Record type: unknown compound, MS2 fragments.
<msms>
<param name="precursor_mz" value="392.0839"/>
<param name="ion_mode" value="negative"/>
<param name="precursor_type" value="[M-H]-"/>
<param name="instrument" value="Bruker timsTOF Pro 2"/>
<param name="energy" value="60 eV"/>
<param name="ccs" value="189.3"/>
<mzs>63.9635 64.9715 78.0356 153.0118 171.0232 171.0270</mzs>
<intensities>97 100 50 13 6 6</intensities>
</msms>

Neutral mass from [M-H]-: 392.0839 + 1.0073 = 393.0912 Da.
Note: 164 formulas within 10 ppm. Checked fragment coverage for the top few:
C17H20N3O4PS -0.1 ppm, 100%
C18H20ClN3O3S -0.5 ppm, 100%
C11H19F4N5O2S2 -1.2 ppm, 100%
Coverage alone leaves C18H20ClN3O3S and C17H20N3O4PS tied. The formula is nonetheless C18H20ClN3O3S (-0.5 ppm, RDBE 10).
Reading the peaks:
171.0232 C6H7N2O2S-, loss of C12H12ClNO
153.0118 C8H6ClO-, loss of C10H13N3O2S
78.0356 C5H4N-, loss of C13H15ClN2O3S
64.9715 HO2S-, loss of C18H18ClN3O
63.9635 O2S-, loss of C18H19ClN3O
Rough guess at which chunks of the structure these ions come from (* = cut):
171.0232 *S(=O)(=O)NCc1cccnc1
78.0356 *c1cccnc1
Which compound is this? 1-(3-chlorobenzoyl)-N-[(pyridin-3-yl)methyl]piperidine-3-sulfonamide, C18H20ClN3O3S, SMILES O=C(c1cccc(Cl)c1)N1CCCC(S(=O)(=O)NCc2cccnc2)C1.
